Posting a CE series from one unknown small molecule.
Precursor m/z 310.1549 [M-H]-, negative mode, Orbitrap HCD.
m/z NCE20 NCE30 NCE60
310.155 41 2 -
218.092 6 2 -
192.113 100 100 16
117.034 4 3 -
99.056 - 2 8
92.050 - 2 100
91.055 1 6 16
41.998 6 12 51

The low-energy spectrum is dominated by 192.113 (C10H14N3O-), the high-energy spectrum by 92.050 (C6H6N-).
Assigned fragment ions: 192.113 C10H14N3O-, 92.050 C6H6N-, 91.055 C7H7-, 41.998 CNO-
Suggest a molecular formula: C18H21N3O2
Give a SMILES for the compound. Cc1ccc(C(=O)NCCCNC(=O)Cc2ccccc2)cn1
